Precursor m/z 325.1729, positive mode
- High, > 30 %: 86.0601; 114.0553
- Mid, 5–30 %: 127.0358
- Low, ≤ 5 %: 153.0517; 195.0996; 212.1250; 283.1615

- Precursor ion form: [M+H]+
- Top-ranked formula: C17H22F2N2O2
- Which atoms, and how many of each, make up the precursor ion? C17H23F2N2O2+
- Groups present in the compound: amide; benzene ring; aryl fluoride
- Propose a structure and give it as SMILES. CC(=O)N(C)CC(=O)NCC1(c2c(F)cccc2F)CCCC1
- Which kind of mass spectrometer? Bruker timsTOF Pro 2
- Which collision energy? stepped 20/40/60 eV
- Collision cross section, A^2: 170.9
